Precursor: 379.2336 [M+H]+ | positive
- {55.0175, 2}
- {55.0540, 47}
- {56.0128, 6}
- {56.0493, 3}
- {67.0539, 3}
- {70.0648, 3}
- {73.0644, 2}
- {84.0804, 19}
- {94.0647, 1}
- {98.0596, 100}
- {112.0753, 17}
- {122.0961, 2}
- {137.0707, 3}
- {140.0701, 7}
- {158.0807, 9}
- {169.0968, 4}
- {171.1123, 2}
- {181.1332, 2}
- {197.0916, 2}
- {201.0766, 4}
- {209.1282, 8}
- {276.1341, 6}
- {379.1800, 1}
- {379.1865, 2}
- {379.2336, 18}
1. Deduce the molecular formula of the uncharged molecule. C19H30N4O4
2. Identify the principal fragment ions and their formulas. 209.1282 C11H17N2O2+; 112.0753 C6H10NO+; 98.0596 C5H8NO+; 84.0804 C5H10N+; 55.0540 C4H7+
3. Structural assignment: COCC1(c2noc(C3CCN(C(=O)N4CCCC4)CC3)n2)CCOCC1
4. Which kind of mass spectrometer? Orbitrap ID-X
5. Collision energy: stepped or merged NCE 20/30/60
